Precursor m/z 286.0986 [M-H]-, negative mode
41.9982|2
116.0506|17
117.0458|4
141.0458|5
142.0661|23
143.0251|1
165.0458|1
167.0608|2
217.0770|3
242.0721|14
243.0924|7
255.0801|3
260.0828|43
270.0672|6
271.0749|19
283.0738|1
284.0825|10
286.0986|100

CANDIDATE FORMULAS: C18H13N3O (+0.1 ppm), C12H18ClF4N (-1.8 ppm), C15H14FN3O2 (-3.9 ppm); 17 CHNOPSFCl formulas within 5 ppm
FORMULA: C18H13N3O
FRAGMENTS: 271.0749 C17H9N3O-; 260.0828 C16H10N3O-; 142.0661 C10H8N-
DIAGNOSTIC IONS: 41.9982 = cyanate
CLASS: Organoheterocyclic compounds > Indoles and derivatives
NP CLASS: Alkaloids / Tryptophan alkaloids / Carboline alkaloids
SMILES: O=c1c2cnccc2cc2n1CCc1c-2[nH]c2ccccc12
NAME: Parvine
MAIN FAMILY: Rubiaceae
INSTRUMENT: Orbitrap ID-X, MSn scans merged into one pseudo-MS2
COLLISION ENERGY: merged NCE 20/40/60/75
